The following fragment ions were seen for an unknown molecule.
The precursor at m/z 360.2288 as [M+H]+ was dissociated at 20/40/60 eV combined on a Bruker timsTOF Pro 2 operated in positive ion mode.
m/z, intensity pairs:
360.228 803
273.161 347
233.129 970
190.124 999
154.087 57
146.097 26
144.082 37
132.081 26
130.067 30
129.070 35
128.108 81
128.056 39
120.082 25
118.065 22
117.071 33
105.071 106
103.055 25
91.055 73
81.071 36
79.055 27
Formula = C20H29N3O3
Groups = tertiary amine; urea; benzene ring; morpholine
Name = N-[2-(morpholin-4-yl)-1-phenylethyl]-7-oxa-2-azaspiro[3.5]nonane-2-carboxamide
Smiles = O=C(NC(CN1CCOCC1)c1ccccc1)N1CC2(CCOCC2)C1
